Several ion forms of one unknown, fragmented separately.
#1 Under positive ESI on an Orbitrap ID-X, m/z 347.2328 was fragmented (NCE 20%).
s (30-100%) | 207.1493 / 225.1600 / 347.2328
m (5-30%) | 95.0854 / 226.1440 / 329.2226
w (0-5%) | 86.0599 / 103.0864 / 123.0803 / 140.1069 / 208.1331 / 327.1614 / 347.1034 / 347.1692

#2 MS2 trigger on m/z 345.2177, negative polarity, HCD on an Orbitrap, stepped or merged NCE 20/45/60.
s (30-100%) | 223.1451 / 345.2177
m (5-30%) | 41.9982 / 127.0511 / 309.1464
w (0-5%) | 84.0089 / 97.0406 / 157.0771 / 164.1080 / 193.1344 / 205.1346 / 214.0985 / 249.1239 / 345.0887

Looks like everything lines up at 346.2255 from 347.2328 as [M+H]+, 346.2250 from 345.2177 as [M-H]- neutral.
{"formula": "C20H30N2O3", "fragments": "from the [M-H]- precursor, 223.1451 C12H19N2O2-, 164.1080 C10H14NO-, 127.0511 C5H7N2O2-, 41.9982 CNO-", "smiles": "O=C(NC1COCC1NC(=O)C1CCC=CCC1)C1CCC=CCC1"}
